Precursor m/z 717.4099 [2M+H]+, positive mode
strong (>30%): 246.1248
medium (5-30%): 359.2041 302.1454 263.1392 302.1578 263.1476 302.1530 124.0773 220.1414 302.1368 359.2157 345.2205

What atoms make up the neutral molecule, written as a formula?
C19H26N4O3
Which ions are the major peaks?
263.1392 C14H19N2O3+; 246.1248 C13H16N3O2+; 124.0773 C7H10NO+
SMILES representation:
Cc1c(C2C(C(=O)NCC3=CCCOC3)CC(=O)N2C2CC2)cnn1C
MS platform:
Bruker timsTOF Pro 2
Collision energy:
40 eV
Collision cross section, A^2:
267.7
